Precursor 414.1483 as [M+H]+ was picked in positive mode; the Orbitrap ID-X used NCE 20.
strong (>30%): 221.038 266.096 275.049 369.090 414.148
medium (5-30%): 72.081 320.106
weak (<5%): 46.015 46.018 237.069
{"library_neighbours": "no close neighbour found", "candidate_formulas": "C21H23N3O4S (+0.2 ppm), C11H21F2N9O4S (+1.2 ppm), C17H26ClF2NO6 (-1.6 ppm); 84 CHNOPSFCl formulas within 5 ppm", "formula": "C21H23N3O4S", "smiles": "CN(C)CCN(C(=O)CCOc1ccccc1)c1nc2cc3c(cc2s1)OCO3"}
